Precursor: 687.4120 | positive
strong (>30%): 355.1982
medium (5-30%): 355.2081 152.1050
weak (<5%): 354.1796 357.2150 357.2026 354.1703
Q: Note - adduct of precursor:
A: [2M+Na]+
Q: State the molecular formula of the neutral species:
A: C19H28N2O3
Q: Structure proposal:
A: O=C(NCC1CCOC1c1ccccc1)NC1CCCCC1CO
Q: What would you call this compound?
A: 1-[2-(hydroxymethyl)cyclohexyl]-3-[(2-phenyloxolan-3-yl)methyl]urea
Q: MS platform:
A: Bruker timsTOF Pro 2
Q: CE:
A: 60 eV
Q: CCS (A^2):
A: 258.7
